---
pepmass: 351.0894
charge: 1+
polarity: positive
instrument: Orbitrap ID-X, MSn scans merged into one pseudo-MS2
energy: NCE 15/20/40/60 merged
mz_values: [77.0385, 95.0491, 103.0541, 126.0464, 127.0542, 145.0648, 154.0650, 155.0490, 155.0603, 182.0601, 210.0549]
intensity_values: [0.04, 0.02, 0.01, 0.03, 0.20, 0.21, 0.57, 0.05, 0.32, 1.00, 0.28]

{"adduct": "[M+H]+", "formula": "C20H15ClN2O2", "smiles": "N1(CC(=O)Nc2ccc(Cl)cc2C)C(=O)c2cccc3cccc1c23", "name": "N-(4-chloro-2-methylphenyl)-2-(2-oxobenzo[cd]indol-1(2H)-yl)acetamide"}
